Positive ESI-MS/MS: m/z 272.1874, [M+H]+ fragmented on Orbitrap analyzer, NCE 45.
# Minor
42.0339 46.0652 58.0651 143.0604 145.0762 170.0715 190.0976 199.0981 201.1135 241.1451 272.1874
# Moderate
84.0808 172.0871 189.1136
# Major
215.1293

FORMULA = C15H21N5
GROUPS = tertiary amine; aniline nitrogen; benzene ring; piperazine; pyrimidine
SMILES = CN1CCN(c2nc(N(C)C)c3ccccc3n2)CC1
